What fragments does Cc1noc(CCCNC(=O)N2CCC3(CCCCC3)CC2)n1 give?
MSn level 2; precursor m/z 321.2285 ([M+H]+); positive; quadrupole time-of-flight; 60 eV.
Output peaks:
>30%: 81.070 [C6H9+],95.086 [C7H11+],67.054 [C5H7+],109.102 [C8H13+],154.160 [C10H20N+],79.055 [C6H7+] | 5-30%: 93.070 [C7H9+],98.061 [C5H8NO+],112.076 [C6H10NO+],77.039 [C6H5+],136.113 [C9H14N+],91.055 [C7H7+],152.145 [C10H18N+],180.138 [C11H18NO+],138.129 [C9H16N+],110.097 [C7H12N+],100.076 [C5H10NO+],107.086 [C8H11+],152.108 [C9H14NO+],86.060 [C4H8NO+]
